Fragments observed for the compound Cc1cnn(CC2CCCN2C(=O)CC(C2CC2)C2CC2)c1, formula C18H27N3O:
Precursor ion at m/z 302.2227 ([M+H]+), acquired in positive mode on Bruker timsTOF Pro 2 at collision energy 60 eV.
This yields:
<pre>
(67.0548, 66) "C5H7+"
(77.0389, 194) "C6H5+"
(79.0551, 131) "C6H7+"
(81.0707, 67) "C6H9+"
(82.0660, 56) "C5H8N+"
(83.0606, 28) "C4H7N2+"
(84.0815, 999) "C5H10N+"
(91.0546, 227) "C7H7+"
(93.0703, 186) "C7H9+"
(95.0611, 43) "C5H7N2+"
(95.0861, 294) "C7H11+"
(138.0927, 22) "C8H12NO+"
(190.1229, 33) "C12H16NO+"
</pre>
CCS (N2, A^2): 176.3
